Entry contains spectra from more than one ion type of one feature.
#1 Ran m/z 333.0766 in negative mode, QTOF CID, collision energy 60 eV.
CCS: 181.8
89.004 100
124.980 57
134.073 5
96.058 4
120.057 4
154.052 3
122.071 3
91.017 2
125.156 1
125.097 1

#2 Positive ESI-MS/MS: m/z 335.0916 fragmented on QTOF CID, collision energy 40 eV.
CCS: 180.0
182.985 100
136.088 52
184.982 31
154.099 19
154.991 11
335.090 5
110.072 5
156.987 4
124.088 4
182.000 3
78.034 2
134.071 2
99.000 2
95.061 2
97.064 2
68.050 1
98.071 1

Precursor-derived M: 334.0839 from 333.0766 as [M-H]-, 334.0843 from 335.0916 as [M+H]+.
Which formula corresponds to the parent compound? C15H15ClN4O3. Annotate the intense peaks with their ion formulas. from the [M+H]+ precursor, 182.985 C8H4ClO3+; 154.991 C7H4ClO2+; 124.088 C6H10N3+; 110.072 C5H8N3+. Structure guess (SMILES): Cc1nc2n(n1)CC(NC(=O)c1cc(Cl)c3c(c1)OCO3)CC2.
